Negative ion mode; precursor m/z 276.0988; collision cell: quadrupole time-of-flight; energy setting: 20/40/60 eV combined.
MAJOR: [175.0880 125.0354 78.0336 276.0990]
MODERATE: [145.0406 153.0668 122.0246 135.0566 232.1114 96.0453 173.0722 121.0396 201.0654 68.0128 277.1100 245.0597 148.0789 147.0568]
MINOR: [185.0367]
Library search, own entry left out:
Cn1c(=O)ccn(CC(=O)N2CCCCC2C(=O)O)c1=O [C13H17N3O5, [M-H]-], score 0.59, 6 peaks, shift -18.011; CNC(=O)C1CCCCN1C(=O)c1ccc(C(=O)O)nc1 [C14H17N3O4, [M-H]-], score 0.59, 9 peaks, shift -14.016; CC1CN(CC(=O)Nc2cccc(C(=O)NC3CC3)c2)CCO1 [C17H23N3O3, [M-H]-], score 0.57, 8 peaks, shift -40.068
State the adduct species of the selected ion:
[M-H]-
Formulas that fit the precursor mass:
C13H15N3O4 (-0.6 ppm), C16H14F3N (-6.3 ppm), C12H20ClNO4 (-7.3 ppm); 22 CHNOPSFCl formulas within 10 ppm
Composition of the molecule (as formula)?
C13H15N3O4
Structure, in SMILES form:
C(=O)(NC)C1CCCN1C(=O)c1ccc(C(=O)O)nc1
